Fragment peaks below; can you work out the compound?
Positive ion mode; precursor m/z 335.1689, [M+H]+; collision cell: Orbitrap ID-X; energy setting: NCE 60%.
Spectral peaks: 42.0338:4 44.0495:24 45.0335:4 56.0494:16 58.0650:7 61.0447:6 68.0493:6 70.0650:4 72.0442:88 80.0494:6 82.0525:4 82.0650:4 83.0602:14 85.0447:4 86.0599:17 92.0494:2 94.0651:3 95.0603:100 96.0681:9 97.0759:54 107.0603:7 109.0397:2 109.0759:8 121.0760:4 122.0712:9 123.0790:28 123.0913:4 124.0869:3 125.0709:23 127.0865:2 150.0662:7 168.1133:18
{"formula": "C14H21F3N4O2", "smiles": "CC(C)C(NC(=O)N1CCOC(c2ccnn2C)C1)C(F)(F)F"}
